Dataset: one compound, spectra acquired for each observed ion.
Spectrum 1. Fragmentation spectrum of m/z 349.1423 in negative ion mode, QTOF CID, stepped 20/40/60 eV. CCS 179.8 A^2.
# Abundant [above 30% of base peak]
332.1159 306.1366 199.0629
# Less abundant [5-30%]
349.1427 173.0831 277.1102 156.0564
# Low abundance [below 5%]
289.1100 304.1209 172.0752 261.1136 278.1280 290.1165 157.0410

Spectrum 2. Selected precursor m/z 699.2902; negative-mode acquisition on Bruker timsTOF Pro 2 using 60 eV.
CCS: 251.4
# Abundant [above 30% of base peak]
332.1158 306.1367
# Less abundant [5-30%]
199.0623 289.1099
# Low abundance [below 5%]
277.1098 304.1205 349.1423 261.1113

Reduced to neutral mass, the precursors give 350.1496 from 349.1423 as [M-H]-; 350.1487 from 699.2902 as [2M-H]-.
{"formula": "C18H18N6O2", "fragments": "from the [2M-H]- precursor, 332.1158 C18H14N5O2-, 306.1367 C17H16N5O-, 289.1099 C17H13N4O-, 277.1098 C16H13N4O-, 199.0623 C10H7N4O-", "smiles": "n1c(-c2cccc(NC(=O)c3ccc(CNC(N)=O)cc3)c2)n[nH]c1C"}
